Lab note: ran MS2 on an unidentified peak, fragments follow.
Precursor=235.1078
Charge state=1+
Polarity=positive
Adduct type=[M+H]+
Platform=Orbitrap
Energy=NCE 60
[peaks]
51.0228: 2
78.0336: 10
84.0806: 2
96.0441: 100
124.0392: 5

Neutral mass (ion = [M+H]+): 235.1078 - 1.0073 = 234.1005 Da.
Within 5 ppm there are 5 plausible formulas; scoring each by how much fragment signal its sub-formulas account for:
C12H14N2O3 +0.3 ppm, 100%
C7H15ClN6O +4.0 ppm, 92%
C9H15FN2O4 -4.5 ppm, 87%
C6H15N6O2P +4.8 ppm, 100%
Parsimony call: C12H14N2O3 (+0.3 ppm, RDBE 7) beats C6H15N6O2P, which covers the fragments equally but needs more heteroatom kinds.
Top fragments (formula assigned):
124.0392 C6H6NO2+, loss of C6H9NO
96.0441 C5H6NO+, loss of C7H9NO2
78.0336 C5H4N+, loss of C7H11NO3
Parts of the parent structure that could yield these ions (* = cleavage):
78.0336 *c1ccccn1
Compound: O=C(O)C1CCCN(C(=O)c2ccccn2)C1; Formula: C12H14N2O3
